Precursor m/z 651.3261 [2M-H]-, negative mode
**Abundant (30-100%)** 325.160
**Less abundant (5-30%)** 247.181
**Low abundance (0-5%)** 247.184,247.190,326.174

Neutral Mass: 326.1664
Formula: C16H26N2O3S
Fragments: 247.181 C15H23N2O-
Rdbe: 5
Groups: amide, sulfonamide, benzene ring
Smiles: Cc1ccccc1C(CC(C)C)NC(=O)C(C)NS(C)(=O)=O
Instrument: Bruker timsTOF Pro 2
Collision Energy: 20/40/60 eV combined
Ccs: 247.7
